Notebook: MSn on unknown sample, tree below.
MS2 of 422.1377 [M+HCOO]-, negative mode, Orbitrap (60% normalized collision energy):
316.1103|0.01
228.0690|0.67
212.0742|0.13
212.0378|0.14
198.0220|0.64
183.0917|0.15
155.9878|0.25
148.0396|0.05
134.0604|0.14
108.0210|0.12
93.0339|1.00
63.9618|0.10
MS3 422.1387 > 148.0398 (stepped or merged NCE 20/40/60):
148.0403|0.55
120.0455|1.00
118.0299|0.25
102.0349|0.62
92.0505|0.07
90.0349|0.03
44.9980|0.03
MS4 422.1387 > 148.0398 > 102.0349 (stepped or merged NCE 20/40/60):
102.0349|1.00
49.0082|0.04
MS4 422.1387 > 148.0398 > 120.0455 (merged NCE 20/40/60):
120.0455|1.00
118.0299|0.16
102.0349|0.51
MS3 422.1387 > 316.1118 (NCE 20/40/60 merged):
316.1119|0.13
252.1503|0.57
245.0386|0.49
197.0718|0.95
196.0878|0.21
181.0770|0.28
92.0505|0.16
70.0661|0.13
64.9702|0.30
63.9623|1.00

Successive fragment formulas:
C19H24N3O6S- -(C11H18N2O4S)-> C8H6NO2- -(CH2O2)-> C7H4N-
C19H24N3O6S- -(C11H18N2O4S)-> C8H6NO2- -(CO)-> C7H6NO-
C19H24N3O6S- -(C3H6O4)-> C16H18N3O2S-
1. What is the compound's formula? C18H23N3O4S
2. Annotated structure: CCC(C)NS(=O)(=O)c1ccc(OCC(=O)NCc2ccncc2)cc1
